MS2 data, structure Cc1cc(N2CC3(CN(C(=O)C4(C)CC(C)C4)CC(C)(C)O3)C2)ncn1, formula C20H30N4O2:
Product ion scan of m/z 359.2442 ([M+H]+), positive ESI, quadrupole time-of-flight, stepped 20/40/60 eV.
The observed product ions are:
Peak m/z, I, Annotation
359.245, 1.00, C20H31N4O2+
122.072, 0.94, C6H8N3+
317.198, 0.19, C17H25N4O2+
95.061, 0.06, C5H7N2+
83.086, 0.05, C6H11+
178.098, 0.04, C9H12N3O+
148.087, 0.03, C8H10N3+
160.087, 0.03, C9H10N3+
162.102, 0.02, C9H12N3+
Collision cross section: 196.8
